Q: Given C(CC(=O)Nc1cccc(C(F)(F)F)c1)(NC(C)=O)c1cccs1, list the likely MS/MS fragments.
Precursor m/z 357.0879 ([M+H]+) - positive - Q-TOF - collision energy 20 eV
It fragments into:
>30%: 111.0267 [C6H7S+]	154.0325 [C7H8NOS+]	256.0405
5-30%: 137.0060 [C7H5OS+]	188.0318 [C8H5F3NO+]	196.0429 [C9H10NO2S+]	214.0476 [C10H7F3NO+]	231.0736 [C10H10F3N2O+]	298.0510 [C14H11F3NOS+]
<5%: 113.0227	258.0368
